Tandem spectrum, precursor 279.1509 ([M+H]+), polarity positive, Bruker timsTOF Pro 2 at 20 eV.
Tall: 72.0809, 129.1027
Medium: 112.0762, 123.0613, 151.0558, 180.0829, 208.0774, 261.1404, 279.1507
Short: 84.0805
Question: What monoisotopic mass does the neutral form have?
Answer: 278.1431
Question: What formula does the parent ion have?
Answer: C15H20FN2O2+
Question: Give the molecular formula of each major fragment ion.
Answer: 261.1404 C15H18FN2O+, 208.0774 C11H11FNO2+, 180.0829 C10H11FNO+, 151.0558 C9H8FO+, 129.1027 C6H13N2O+, 123.0613 C8H8F+, 112.0762 C6H10NO+, 72.0809 C4H10N+
Question: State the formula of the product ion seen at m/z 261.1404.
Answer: C15H18FN2O+
Question: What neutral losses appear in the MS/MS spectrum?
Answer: H2O (water) to 261.1404; C4H9N (pyrrolidine) to 208.0774
Question: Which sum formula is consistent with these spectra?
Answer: C15H19FN2O2
Question: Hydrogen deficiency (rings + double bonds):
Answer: 7
Question: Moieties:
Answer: amide, benzene ring, pyrrolidine, aryl fluoride
Question: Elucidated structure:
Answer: O=C(CCc1cccc(F)c1)NCC(=O)N1CCCC1
Question: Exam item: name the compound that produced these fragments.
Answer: 3-(3-fluorophenyl)-N-[2-oxo-2-(pyrrolidin-1-yl)ethyl]propanamide
